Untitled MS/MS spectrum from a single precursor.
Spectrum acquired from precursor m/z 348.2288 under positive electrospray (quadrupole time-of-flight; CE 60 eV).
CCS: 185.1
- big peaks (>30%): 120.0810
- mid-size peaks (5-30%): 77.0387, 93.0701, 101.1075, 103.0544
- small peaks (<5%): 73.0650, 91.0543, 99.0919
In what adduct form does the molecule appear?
[M+H]+
Enter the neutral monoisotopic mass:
347.2209
What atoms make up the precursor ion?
C19H30N3O3+
Loss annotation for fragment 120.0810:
C11H20N2O3
Identify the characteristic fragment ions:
120.0810 = phenylalanine immonium, 91.0543 = benzyl/tropylium, 77.0387 = phenyl
Molecular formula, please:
C19H29N3O3
In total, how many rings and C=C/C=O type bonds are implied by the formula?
7
Q: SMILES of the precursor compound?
CC(C)C(O)C(=O)NC(Cc1ccccc1)C(=O)N1CCN(C)CC1
